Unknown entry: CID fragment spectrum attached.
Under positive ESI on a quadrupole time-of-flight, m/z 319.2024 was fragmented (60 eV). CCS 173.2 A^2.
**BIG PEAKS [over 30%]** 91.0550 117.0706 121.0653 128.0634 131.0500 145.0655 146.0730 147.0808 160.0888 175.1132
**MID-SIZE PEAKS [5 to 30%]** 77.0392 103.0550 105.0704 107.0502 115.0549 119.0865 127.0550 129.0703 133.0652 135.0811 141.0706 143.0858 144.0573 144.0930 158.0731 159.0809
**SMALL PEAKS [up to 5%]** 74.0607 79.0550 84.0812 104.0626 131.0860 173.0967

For [M+H]+ the neutral molecule weighs 319.2024 - 1.0073 = 318.1951.
Candidates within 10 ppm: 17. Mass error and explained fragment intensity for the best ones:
C18H26N2O3 +2.5 ppm, 100%
C16H23FN6 -5.3 ppm, 65%
C11H23FN8O2 +7.3 ppm, 56%
The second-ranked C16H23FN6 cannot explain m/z 145.0655, whereas C18H26N2O3 assigns it as C10H9O+.
Final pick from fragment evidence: C18H26N2O3, at +2.5 ppm, RDBE 7.
Taking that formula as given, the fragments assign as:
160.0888 C11H12O+, loss of C7H15N2O2
146.0730 C10H10O+, loss of C8H17N2O2
145.0655 C10H9O+, loss of C8H18N2O2
131.0500 C9H7O+, loss of C9H20N2O2
121.0653 C8H9O+, loss of C10H18N2O2
Fragment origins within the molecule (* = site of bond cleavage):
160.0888 *C1CCCc2cc(OC)ccc21
146.0730 *Oc1ccc2c(c1)CCCC2*
145.0655 *Oc1ccc2c(c1)CCCC2*
131.0500 *CCc1cc(OC)ccc1*
Output: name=1-[(6-methoxy-1,2,3,4-tetrahydronaphthalen-1-yl)methyl]-3-methyl-3-(oxolan-3-yl)urea; formula=C18H26N2O3; smiles=COc1ccc2c(c1)CCCC2CNC(=O)N(C)C1CCOC1
